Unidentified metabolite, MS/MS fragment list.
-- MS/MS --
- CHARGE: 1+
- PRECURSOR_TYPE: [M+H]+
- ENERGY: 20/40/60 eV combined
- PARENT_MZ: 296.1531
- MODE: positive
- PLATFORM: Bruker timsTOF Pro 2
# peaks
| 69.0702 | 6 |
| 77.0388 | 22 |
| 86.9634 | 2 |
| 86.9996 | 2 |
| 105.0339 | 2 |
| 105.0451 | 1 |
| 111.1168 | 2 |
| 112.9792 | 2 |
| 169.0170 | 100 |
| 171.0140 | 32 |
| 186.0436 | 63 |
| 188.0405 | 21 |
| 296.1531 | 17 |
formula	C15H22ClN3O
smiles	N(C(=O)c1[nH]nc(C2CC2)c1Cl)C1CCCCCCC1
name	4-chloro-N-cyclooctyl-3-cyclopropyl-1H-pyrazole-5-carboxamide
